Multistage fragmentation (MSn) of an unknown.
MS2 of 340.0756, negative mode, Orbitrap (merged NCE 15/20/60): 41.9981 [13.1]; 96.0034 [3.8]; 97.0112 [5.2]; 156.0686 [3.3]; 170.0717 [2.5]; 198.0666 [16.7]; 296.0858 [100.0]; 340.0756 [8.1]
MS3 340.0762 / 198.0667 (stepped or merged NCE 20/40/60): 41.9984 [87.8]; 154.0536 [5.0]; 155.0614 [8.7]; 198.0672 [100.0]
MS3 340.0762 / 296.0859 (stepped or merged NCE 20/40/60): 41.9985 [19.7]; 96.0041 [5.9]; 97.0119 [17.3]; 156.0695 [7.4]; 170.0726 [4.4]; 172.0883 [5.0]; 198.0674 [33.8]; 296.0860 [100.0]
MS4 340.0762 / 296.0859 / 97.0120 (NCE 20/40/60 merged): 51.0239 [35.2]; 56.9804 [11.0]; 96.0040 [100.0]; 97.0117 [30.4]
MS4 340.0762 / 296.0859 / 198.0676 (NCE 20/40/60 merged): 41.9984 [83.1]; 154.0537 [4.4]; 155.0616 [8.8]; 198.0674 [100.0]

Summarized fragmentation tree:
C17H14N3O3S-, minus C6H6O2S gives C11H8N3O-
C17H14N3O3S-, minus CO2 gives C16H14N3OS-, minus C11H9N3O gives C5H5S-
C17H14N3O3S-, minus CO2 gives C16H14N3OS-, minus C5H6S gives C11H8N3O-
- Adduct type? [M-H]-
- Composition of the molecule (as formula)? C17H15N3O3S
- Structure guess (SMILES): O=C(Cc1cccs1)NCc1cccc(-n2ccc(C(=O)O)n2)c1
